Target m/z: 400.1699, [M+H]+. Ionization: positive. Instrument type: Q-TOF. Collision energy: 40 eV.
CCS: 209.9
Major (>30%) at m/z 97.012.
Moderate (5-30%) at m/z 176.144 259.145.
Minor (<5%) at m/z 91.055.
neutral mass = 399.1617
precursor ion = C21H26N3O3S+
fragments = 259.145 C15H19N2O2+, 176.144 C12H18N+, 97.012 C5H5S+
formula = C21H25N3O3S
rdbe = 11
groups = amide; benzene ring; piperidine; thiophene
smiles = C(c1ccccc1)C1CCN(C(=O)CNC(=O)C(=O)NCc2cccs2)CC1
